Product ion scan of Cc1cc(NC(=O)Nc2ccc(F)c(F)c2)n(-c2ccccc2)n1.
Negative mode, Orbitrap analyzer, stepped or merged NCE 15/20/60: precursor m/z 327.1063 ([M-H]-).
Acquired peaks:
ABUNDANT, above 30% of base peak at m/z 128.031 172.088.
LESS ABUNDANT, 5-30% at m/z 327.105.
LOW ABUNDANCE, below 5% at m/z 65.014 88.019 108.025.
